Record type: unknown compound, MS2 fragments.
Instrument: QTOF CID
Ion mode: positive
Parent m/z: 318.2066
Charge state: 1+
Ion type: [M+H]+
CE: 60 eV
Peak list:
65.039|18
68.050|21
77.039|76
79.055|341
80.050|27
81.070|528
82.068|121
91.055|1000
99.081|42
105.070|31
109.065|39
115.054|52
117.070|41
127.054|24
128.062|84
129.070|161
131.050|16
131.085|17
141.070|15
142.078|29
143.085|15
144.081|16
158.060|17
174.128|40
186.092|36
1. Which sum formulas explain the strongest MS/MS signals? 91.055 C7H7+; 81.070 C6H9+; 79.055 C6H7+
2. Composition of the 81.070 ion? C6H9+
3. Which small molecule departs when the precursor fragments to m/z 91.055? C12H21NO3
4. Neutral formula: C19H27NO3
5. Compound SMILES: c1cccc(C2(CO)CCCN(C(=O)C3(O)CCCCC3)C2)c1
